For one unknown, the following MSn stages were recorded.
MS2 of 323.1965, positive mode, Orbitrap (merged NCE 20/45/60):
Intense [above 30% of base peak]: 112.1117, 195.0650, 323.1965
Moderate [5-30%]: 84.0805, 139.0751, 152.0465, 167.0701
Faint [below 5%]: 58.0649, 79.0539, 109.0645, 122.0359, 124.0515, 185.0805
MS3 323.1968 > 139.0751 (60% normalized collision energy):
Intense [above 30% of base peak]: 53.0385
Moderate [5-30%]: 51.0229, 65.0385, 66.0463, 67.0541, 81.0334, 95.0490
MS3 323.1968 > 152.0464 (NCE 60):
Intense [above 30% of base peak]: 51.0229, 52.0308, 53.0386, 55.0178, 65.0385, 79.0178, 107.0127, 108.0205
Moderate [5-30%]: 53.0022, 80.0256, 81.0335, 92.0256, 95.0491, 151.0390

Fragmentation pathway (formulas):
C17H27N2O4+ -(C9H16N2O2)-> C8H11O2+
C17H27N2O4+ -(C9H19N2O)-> C8H8O3+
adduct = [M+H]+
formula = C17H26N2O4
smiles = CCN1CCCC1CNC(=O)c1cc(OC)c(OC)c(OC)c1
